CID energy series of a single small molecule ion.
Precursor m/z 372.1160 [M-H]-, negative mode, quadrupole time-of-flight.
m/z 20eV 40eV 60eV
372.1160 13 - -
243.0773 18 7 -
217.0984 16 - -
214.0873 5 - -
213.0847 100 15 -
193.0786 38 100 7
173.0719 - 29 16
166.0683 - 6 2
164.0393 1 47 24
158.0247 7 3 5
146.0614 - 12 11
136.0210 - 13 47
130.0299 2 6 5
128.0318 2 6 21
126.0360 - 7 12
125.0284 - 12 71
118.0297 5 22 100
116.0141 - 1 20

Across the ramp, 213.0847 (C10H11F2N2O-) is the base peak at the low end and 118.0297 (C7H4NO-) at the high end.
Formula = C19H17F2N3O3
Smiles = CCN(CC(=O)Nc1c(F)cccc1F)C(=O)Cc1noc2ccccc12
